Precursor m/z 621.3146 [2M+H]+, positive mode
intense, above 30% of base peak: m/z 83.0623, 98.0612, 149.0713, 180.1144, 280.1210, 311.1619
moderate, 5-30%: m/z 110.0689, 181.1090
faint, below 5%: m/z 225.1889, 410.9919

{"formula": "C16H18N6O", "name": "5-({[(2R,3S)-1-methyl-2-(1-methyl-1H-imidazol-2-yl)-5-oxopyrrolidin-3-yl]methyl}amino)pyridine-2-carbonitrile", "smiles": "CN1C(=O)CC(CNc2ccc(C#N)nc2)C1c1nccn1C", "instrument": "Bruker timsTOF Pro 2", "collision_energy": "60 eV", "ccs": "237.2"}
